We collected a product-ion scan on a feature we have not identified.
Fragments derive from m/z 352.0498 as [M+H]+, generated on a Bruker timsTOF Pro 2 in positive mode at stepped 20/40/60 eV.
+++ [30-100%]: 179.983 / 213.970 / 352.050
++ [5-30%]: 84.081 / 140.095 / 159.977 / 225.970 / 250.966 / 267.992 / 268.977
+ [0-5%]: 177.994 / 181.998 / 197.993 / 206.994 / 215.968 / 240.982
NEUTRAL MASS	351.0420
PRECURSOR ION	C13H14ClF3N3OS+
FRAGMENTS	225.970 C7H4ClF3NS+; 213.970 C6H4ClF3NS+; 179.983 C6H2ClF3N+; 159.977 C6HClF2N+; 140.095 C7H12N2O+
FORMULA	C13H13ClF3N3OS
RDBE	7
GROUPS	thioether, pyridine, trifluoromethyl, aryl chloride
SMILES	CC(C)(C)c1nc(CSc2ncc(C(F)(F)F)cc2Cl)no1
NAME	2-{[(5-tert-butyl-1,2,4-oxadiazol-3-yl)methyl]sulfanyl}-3-chloro-5-(trifluoromethyl)pyridine
